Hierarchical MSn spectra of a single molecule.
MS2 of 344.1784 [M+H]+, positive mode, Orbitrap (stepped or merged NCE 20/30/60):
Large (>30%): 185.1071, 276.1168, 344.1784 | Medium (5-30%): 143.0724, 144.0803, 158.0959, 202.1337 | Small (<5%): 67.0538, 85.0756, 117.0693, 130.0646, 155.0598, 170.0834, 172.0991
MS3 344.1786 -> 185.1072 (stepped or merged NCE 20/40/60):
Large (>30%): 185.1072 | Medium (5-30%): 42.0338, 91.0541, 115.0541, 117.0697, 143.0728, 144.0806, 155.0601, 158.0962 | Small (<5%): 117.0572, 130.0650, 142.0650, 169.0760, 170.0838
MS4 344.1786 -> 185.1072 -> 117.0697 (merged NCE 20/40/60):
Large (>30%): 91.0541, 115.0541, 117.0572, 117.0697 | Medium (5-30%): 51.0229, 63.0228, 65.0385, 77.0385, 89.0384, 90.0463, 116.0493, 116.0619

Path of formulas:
C19H26N3OS+ -(C7H13NOS)-> C12H13N2+
Q: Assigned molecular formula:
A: C19H25N3OS
Q: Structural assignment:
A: Cn1cc(-c2ccc(CCNC(=O)CSC3CCCC3)cc2)cn1
